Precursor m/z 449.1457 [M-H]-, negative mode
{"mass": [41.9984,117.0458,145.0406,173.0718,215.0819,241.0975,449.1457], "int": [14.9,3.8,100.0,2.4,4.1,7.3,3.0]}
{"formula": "C23H22N4O6", "fragments": "241.0975 C14H13N2O2-; 215.0819 C12H11N2O2-; 145.0406 C8H5N2O-; 117.0458 C7H5N2-; 41.9984 CNO-", "class": "Organoheterocyclic compounds > Diazanaphthalenes > Benzodiazines", "smiles": "CC1(C)C(=O)N2c3ccccc3C(O)(CC(C(=O)O)n3cnc4ccccc4c3=O)C2N1O", "instrument": "Orbitrap ID-X, MSn scans merged into one pseudo-MS2", "collision_energy": "merged NCE 20/30/40/60"}
